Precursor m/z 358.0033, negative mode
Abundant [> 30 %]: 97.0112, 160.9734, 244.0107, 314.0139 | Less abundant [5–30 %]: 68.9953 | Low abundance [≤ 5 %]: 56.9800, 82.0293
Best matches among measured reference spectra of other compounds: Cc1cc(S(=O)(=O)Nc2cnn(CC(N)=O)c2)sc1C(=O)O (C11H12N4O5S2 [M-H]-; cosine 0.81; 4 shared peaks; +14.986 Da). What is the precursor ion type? [M-H]-. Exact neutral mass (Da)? 359.0109. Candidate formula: C11H12F3NO5S2. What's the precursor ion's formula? C11H11F3NO5S2-. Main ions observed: 244.0107 C9H10NO3S2-, 160.9734 C5H5O2S2-, 97.0112 C5H5S-. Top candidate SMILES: Cc1csc(C(=O)O)c1S(=O)(=O)N1CCC(O)(C(F)(F)F)C1. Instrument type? Orbitrap ID-X. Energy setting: stepped or merged NCE 15/20/60.
